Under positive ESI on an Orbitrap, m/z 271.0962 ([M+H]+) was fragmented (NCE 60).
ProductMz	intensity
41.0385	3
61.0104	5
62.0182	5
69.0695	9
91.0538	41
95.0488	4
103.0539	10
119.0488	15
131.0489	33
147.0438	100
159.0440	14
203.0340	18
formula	C16H14O4
smiles	c1cc2c(OCC=C(C)C)c3ccoc3cc2oc1=O
name	Isoimperatorin
